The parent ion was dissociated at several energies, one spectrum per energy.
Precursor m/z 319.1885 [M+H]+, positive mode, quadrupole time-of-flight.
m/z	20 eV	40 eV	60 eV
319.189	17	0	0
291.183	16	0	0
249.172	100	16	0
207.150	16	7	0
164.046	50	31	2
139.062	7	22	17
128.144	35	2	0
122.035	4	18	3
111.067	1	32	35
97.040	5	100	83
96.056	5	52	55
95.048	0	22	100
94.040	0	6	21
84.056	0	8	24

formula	C15H22N6O2
smiles	Cc1nc(Cn2cc(C(=O)NCC3(C)CCCCC3)nn2)no1
